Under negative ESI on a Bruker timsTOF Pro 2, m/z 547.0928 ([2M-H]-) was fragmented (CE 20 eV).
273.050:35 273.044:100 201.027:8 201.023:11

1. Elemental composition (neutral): C11H14O6S
2. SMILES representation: COc1ccc(S(=O)(=O)CCC(=O)O)cc1OC
